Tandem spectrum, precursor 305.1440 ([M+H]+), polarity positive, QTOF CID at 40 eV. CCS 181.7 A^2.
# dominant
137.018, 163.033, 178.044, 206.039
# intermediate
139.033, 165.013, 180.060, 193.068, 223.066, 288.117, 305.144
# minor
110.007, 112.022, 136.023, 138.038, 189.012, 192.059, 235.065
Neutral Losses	H3N (ammonia) to 288.117
Formula	C15H20N4OS
Rdbe	8
Groups	amide, aniline nitrogen, thiophene, pyrimidine
Name	4-amino-N-(3-cyclopropylpropyl)-2,5-dimethylthieno[2,3-d]pyrimidine-6-carboxamide
Smiles	c12nc(C)nc(N)c1c(C)c(C(=O)NCCCC1CC1)s2
